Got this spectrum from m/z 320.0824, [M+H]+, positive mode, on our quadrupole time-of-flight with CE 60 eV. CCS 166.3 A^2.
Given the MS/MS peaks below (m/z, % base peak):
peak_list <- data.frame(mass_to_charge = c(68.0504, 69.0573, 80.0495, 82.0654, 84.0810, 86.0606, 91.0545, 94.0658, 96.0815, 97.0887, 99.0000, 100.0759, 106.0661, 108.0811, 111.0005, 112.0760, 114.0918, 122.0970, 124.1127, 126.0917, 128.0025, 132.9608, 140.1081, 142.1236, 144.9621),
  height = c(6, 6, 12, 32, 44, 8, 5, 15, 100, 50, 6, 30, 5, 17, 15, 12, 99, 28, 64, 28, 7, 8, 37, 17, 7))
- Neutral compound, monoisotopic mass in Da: 319.0742
- What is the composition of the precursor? C14H20Cl2NO3+
- Major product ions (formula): 140.1081 C8H14NO+, 124.1127 C8H14N+, 114.0918 C6H12NO+, 100.0759 C5H10NO+, 97.0887 C6H11N+, 96.0815 C6H10N+, 84.0810 C5H10N+, 82.0654 C5H8N+
- Propose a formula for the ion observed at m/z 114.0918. C6H12NO+
- m/z 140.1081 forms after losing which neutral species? C6H6Cl2O2
- Diagnostic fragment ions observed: 84.0810 = tetrahydropyridinium (piperidine type)
- Top-ranked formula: C14H19Cl2NO3
- Assigned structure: OC1CCCN(CC(O)COc2c(Cl)cccc2Cl)C1
